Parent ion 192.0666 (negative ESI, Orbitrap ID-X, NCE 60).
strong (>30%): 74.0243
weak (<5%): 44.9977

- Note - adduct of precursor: [M-H]-
- Which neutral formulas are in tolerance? C10H11NO3 (-0.1 ppm), C8H13F2NS (+1.0 ppm), C5H12ClN5O (+4.3 ppm)
- What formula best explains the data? C10H11NO3
- Please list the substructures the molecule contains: carboxylic acid; amide; benzene ring
- Annotation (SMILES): O=C(O)CNC(=O)Cc1ccccc1
- Library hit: Phenaceturic acid
